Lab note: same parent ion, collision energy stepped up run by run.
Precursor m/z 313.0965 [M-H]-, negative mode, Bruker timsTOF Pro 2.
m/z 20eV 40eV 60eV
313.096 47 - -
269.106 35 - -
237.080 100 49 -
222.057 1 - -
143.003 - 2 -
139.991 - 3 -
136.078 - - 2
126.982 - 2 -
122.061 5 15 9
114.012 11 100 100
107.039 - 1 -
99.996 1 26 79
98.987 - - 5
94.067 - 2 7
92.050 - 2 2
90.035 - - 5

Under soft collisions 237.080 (C12H14ClN2O-) leads; under hard collisions 114.012 (C5H5ClN-) leads.
Q: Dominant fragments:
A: 269.106 C13H18ClN2O2-, 237.080 C12H14ClN2O-, 122.061 C7H8NO-, 114.012 C5H5ClN-, 99.996 C4H3ClN-
Q: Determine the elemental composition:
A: C14H19ClN2O4
Q: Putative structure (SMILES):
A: Cn1cc(Cl)cc1C(=O)N1CCCC(COC)(C(=O)O)C1
